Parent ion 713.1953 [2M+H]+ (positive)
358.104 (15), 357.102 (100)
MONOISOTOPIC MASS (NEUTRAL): 356.0943
So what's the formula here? C17H16N4O3S
Parent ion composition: C34H33N8O6S2+
Instrument: Bruker timsTOF Pro 2
Which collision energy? 20 eV
Collision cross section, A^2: 239.9
